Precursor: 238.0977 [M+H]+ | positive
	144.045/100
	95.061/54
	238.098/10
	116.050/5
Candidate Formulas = C6H13ClFN7 (-0.3 ppm), C14H11N3O (+0.9 ppm), C11H12FN3O2 (-3.9 ppm), C12H16NO2P (-6.1 ppm), C13H16ClNO (-6.8 ppm); 9 CHNOPSFCl formulas within 10 ppm
Formula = C14H11N3O
Fragments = 144.045 C9H6NO+, 116.050 C8H6N+, 95.061 C5H7N2+
Smiles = O=C(Nc1ccncc1)c1cccc2cc[nH]c12
Name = N-(pyridin-4-yl)-1H-indole-7-carboxamide
Instrument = Bruker timsTOF Pro 2
Collision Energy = 20 eV
Ccs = 157.4
